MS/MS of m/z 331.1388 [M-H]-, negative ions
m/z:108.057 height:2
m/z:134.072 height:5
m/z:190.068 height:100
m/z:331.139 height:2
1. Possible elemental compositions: C16H23ClF2N2O (-1.9 ppm), C17H18F2N4O (+3.6 ppm), C11H20N6O6 (+4.9 ppm); 26 CHNOPSFCl formulas within 5 ppm
2. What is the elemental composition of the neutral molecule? C17H18F2N4O
3. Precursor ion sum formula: C17H17F2N4O-
4. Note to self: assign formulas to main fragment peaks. 190.068 C11H9FNO-, 134.072 C7H8N3-
5. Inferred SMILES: C1CCC(C(=O)Nc2ccc(F)cc2F)CN1c1ccc(C)nn1
6. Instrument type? Orbitrap ID-X
7. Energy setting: 30% (normalized)
